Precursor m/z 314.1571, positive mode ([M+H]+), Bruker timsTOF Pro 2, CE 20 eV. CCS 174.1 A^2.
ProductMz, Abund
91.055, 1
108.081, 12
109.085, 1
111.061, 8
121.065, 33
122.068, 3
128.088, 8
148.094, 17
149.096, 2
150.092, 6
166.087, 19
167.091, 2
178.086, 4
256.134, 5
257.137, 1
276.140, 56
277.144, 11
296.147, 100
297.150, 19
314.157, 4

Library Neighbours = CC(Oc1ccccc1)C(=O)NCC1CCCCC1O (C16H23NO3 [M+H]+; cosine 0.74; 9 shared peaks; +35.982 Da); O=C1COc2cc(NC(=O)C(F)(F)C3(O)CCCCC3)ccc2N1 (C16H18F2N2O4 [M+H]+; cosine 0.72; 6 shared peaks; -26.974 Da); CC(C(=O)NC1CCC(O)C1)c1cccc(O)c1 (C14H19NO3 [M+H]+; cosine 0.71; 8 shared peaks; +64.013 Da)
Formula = C16H21F2NO3
Smiles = CC(C(=O)NCC1(O)CCC(F)(F)CC1)c1cccc(O)c1
Name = N-[(4,4-difluoro-1-hydroxycyclohexyl)methyl]-2-(3-hydroxyphenyl)propanamide
